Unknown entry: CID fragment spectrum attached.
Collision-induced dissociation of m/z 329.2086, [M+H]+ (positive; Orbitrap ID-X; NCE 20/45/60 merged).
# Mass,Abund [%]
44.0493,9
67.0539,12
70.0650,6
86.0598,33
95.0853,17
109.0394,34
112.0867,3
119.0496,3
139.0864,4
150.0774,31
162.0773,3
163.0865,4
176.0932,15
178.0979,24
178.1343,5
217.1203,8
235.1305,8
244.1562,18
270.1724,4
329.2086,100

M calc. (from [M+H]+): 329.2086 - 1.0073 = 328.2013 Da
12 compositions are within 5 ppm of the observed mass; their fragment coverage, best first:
C17H24N6O +0.5 ppm, 100%
C14H25FN6O2 -3.0 ppm, 79%
C15H29N4O2P -4.5 ppm, 66%
C16H28N2O5 +4.6 ppm, 48%
Final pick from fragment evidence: C17H24N6O, at +0.5 ppm, RDBE 9.
Peak-by-peak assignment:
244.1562 C13H18N5+, loss of C4H7NO
176.0932 C8H10N5+, loss of C9H15NO
150.0774 C6H8N5+, loss of C11H17NO
95.0853 C7H11+, loss of C10H14N6O
86.0598 C4H8NO+, loss of C13H17N5
Product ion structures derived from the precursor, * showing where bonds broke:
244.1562 *N(CC1(*)CCCCC1)c1ncnc2c1cnn2C
150.0774 *N(*)c1ncnc2c1cnn2C
95.0853 *CC1(*)CCCCC1
86.0598 *CCN(*)C(C)=O
It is 1-(4-{1-methyl-1H-pyrazolo[3,4-d]pyrimidin-4-yl}-1,4-diazaspiro[5.5]undecan-1-yl)ethan-1-one, C17H24N6O; SMILES string CC(=O)N1CCN(c2ncnc3c2cnn3C)CC12CCCCC2.
